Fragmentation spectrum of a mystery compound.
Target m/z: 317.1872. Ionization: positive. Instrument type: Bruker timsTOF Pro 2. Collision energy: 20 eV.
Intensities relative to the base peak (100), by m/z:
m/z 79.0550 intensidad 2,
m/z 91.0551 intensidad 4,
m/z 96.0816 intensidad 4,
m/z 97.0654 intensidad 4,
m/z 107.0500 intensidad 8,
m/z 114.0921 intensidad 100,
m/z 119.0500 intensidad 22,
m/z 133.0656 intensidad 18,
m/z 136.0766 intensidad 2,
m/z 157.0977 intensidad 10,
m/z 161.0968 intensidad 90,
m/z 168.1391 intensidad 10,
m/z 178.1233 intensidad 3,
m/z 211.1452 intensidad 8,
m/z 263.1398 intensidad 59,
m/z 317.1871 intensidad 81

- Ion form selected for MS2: [M+H]+
- Which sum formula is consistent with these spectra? C18H24N2O3
- What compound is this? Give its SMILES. C1CC1COc1ccccc1CNC(=O)NC1CC2CCC1O2
